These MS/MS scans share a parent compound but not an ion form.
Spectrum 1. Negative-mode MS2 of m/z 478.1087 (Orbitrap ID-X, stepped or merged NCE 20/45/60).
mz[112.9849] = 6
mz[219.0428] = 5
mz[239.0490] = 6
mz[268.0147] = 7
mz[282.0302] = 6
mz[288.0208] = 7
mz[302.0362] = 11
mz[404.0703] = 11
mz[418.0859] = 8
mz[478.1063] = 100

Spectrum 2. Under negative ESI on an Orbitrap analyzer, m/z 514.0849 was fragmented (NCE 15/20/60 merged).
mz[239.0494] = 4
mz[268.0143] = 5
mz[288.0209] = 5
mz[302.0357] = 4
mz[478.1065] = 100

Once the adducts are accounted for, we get 479.1160 from 478.1087 as [M-H]-, 479.1155 from 514.0849 as [M+Cl]-.
{"formula": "C24H19ClFN5O3", "fragments": "from the [M+Cl]- precursor, 478.1065 C24H18ClFN5O3-", "smiles": "N#Cc1ccc(Cn2nc(-c3cc(Cl)c(NCC(O)CO)nc3F)c3ccccc3c2=O)cc1", "name": "HBV-IN-4"}
